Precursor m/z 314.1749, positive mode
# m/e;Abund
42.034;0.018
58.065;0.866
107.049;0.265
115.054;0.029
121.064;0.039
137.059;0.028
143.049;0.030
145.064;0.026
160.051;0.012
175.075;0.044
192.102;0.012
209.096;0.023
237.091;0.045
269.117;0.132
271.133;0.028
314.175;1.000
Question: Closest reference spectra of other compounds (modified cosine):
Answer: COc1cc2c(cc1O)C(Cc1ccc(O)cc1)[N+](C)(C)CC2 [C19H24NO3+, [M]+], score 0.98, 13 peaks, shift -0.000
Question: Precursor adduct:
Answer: [M]+
Question: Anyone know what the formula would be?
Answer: C19H24NO3+
Question: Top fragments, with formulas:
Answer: 269.117 C17H17O3+, 237.091 C16H13O2+, 175.075 C11H11O2+, 107.049 C7H7O+, 58.065 C3H8N+
Question: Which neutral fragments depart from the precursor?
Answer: C2H7N (dimethylamine or ethylamine) to 269.117
Question: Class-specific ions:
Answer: 121.064 = methoxybenzyl; 107.049 = hydroxybenzyl; 58.065 = dimethyliminium
Question: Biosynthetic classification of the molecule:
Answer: Alkaloids > Tyrosine alkaloids
Question: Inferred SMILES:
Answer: COc1cc2c(cc1O)CC[N+](C)(C)C2Cc1ccc(O)cc1
Question: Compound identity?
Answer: Lotusine
Question: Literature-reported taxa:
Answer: Nelumbo nucifera, Magnolia officinalis
Question: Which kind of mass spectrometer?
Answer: Orbitrap ID-X
Question: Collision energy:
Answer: merged NCE 20/30/45/60
